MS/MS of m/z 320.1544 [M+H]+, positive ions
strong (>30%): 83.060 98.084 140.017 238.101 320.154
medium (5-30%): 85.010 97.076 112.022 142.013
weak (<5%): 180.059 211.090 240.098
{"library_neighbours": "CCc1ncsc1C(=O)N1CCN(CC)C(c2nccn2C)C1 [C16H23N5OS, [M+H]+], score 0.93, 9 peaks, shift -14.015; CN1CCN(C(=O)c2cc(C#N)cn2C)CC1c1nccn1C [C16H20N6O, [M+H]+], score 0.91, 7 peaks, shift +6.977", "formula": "C15H21N5OS", "smiles": "CCc1ncsc1C(=O)N1CCN(C)C(c2nccn2C)C1", "instrument": "Bruker timsTOF Pro 2", "collision_energy": "stepped 20/40/60 eV", "ccs": "171.4"}
